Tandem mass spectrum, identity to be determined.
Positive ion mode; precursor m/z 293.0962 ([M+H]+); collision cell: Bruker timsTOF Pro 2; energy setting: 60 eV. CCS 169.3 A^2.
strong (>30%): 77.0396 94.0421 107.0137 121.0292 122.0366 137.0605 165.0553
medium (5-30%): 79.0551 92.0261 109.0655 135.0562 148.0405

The [M+H]+ assignment implies a neutral mass of 293.0962 - 1.0073 = 292.0889 Da.
Of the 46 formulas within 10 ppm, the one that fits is C14H16N2O3S (+2.6 ppm, RDBE 8).
Interpretation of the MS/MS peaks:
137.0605 C8H9O2+, loss of C6H8N2OS
122.0366 C7H6O2+, loss of C7H11N2OS
121.0292 C7H5O2+, loss of C7H12N2OS
94.0421 C6H6O+, loss of C8H11N2O2S
92.0261 C6H4O+, loss of C8H13N2O2S
79.0551 C6H7+, loss of C8H10N2O3S
77.0396 C6H5+, loss of C8H12N2O3S; phenyl
Matched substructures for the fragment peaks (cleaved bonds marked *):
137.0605 *c1ccc(OC)c(OC)c1
Candidate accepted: COc1ccc(-c2nnc(SCC(=C)C)o2)cc1OC, C14H16N2O3S.
